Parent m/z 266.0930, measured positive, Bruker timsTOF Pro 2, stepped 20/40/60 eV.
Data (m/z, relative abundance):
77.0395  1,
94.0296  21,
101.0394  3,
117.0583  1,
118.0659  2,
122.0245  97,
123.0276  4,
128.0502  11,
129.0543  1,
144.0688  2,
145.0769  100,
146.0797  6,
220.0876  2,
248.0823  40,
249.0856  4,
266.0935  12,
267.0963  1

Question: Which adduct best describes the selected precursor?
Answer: [M+H]+
Question: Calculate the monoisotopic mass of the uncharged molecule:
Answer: 265.0851
Question: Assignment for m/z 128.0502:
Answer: C9H6N+
Question: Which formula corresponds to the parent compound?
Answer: C15H11N3O2
Question: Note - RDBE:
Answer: 12
Question: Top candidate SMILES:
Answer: O=C(Nc1cccc2cccnc12)c1ccc(=O)[nH]c1
